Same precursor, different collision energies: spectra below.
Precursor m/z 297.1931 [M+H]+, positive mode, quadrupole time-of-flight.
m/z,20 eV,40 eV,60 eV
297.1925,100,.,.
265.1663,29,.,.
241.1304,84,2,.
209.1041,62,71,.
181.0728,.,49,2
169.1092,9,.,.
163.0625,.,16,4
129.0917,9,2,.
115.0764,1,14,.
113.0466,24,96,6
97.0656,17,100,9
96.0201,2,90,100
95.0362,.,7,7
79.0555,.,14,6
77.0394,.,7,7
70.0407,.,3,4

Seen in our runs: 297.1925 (C14H25N4O3+) tops the low-energy scan, 96.0201 (C3H2N3O+) tops the high-energy scan.
{"fragments": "265.1663 C13H21N4O2+, 241.1304 C10H17N4O3+, 209.1041 C9H13N4O2+, 181.0728 C7H9N4O2+, 163.0625 C7H7N4O+, 115.0764 C6H11O2+, 113.0466 C3H5N4O+, 97.0656 C6H9O+", "formula": "C14H24N4O3", "smiles": "COCCC1(NC(=O)c2ncn(C(C)(C)C)n2)CCOC1"}
